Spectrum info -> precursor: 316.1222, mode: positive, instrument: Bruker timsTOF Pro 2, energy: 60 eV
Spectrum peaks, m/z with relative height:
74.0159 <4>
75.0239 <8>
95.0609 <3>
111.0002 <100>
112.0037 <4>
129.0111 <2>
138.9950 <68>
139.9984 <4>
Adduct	[M+H]+
Formula	C17H18ClN3O
Smiles	O=C(c1ccc(Cl)cc1)N1CCC(Nc2cccnc2)CC1
